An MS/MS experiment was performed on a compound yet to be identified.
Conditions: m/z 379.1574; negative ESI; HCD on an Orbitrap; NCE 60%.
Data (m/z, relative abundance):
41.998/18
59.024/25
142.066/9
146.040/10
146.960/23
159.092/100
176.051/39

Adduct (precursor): [M-H]-
Monoisotopic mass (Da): 380.1649
Q: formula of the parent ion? C21H20FN4O2-
Which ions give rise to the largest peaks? 142.066 C10H8N-, 59.024 CH3N2O-, 41.998 CNO-
Give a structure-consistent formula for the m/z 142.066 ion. C10H8N-
Which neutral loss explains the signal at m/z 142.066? C11H12FN3O2
What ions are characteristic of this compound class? 41.998 = cyanate
Empirical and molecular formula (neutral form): C21H21FN4O2
How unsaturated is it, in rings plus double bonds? 13
Functional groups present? lactam; urea; benzene ring; indole; aryl fluoride
Putative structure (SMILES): O=C(NCCc1c[nH]c2ccccc12)NC1CC(=O)N(c2ccc(F)cc2)C1
